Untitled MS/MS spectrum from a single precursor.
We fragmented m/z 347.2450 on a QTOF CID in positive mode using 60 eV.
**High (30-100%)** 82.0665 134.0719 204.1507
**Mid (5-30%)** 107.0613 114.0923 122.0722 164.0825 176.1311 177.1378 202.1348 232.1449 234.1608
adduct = [M+H]+
formula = C19H30N4O2
smiles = COC1CC(C(=O)NCc2ccnc(N3CCCCCC3)c2)N(C)C1
